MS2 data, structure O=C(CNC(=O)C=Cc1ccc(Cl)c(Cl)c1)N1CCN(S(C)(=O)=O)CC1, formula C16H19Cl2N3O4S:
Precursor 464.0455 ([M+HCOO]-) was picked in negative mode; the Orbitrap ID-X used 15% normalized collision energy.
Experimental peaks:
# MZ rel_int annotation
163.0543 4 C5H11N2O2S-
253.9773 6
418.0387 100 C16H18Cl2N3O4S-
